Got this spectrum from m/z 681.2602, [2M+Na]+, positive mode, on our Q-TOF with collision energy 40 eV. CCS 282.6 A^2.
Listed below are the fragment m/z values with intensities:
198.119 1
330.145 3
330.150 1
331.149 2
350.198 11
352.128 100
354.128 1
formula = C17H19N3O4
rdbe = 10
